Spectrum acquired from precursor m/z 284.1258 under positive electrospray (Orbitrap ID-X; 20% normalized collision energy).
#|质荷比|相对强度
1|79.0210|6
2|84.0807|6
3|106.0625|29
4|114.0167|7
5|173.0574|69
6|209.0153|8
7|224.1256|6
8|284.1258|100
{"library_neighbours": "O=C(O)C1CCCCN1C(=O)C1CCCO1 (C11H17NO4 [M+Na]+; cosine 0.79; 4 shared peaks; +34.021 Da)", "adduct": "[M+Na]+", "neutral_mass": "261.1365", "formula": "C15H19NO3", "rdbe": "7", "smiles": "Cc1cc(C)cc(C(=O)N2CCCCC2C(=O)O)c1", "name": "1-(3,5-DIMETHYLBENZOYL)PIPERIDINE-2-CARBOXYLIC ACID"}
